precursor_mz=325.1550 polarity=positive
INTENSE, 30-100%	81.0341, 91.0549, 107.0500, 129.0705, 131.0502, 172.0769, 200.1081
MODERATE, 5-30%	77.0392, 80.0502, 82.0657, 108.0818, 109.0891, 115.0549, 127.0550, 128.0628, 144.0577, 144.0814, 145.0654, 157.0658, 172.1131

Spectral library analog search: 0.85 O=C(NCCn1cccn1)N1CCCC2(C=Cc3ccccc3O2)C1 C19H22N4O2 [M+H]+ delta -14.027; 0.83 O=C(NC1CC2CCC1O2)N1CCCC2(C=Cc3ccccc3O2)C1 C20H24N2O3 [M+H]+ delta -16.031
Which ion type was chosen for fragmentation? [M+H]+
State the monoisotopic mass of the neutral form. 324.1474
Which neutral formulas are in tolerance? C19H20N2O3 (+1.0 ppm), C12H17FN8O2 (+5.8 ppm), C10H25N6O2PS (-6.2 ppm), C7H17F5N8O (+9.8 ppm); 44 CHNOPSFCl formulas within 10 ppm
What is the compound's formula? C19H20N2O3
Q: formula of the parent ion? C19H21N2O3+
Which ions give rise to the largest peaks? 200.1081 C13H14NO+, 172.0769 C11H10NO+, 157.0658 C11H9O+, 131.0502 C9H7O+, 129.0705 C10H9+, 107.0500 C7H7O+, 91.0549 C7H7+, 81.0341 C5H5O+
Report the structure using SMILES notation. O=C(NCc1ccco1)N1CCCC2(C=Cc3ccccc3O2)C1
Structure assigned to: N-[(furan-2-yl)methyl]spiro[chromene-2,3'-piperidine]-1'-carboxamide
Instrument: Bruker timsTOF Pro 2
CE: 60 eV
CCS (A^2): 169.8
